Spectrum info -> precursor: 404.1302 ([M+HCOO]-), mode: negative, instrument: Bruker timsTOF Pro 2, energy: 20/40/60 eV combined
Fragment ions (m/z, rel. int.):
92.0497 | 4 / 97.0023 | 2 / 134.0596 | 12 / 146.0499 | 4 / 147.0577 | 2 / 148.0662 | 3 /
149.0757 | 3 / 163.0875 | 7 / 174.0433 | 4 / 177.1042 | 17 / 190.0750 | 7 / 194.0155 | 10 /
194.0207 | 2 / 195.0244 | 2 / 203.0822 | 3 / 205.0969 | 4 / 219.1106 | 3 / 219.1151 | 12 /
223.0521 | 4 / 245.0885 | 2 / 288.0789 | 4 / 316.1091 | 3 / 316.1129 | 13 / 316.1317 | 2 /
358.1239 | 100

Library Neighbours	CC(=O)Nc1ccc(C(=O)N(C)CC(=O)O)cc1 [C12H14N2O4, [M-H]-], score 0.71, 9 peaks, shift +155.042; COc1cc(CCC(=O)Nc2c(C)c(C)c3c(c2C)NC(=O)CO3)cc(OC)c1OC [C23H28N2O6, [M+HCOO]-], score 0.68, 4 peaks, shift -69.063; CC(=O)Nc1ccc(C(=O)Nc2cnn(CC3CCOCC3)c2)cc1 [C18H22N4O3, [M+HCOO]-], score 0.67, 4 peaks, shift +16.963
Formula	C18H21N3O3S
Neutral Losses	CH2O2 (formic acid from the adduct) to 358.1239
Smiles	CCN(CC(=O)NCc1cccs1)C(=O)c1cccc(NC(C)=O)c1
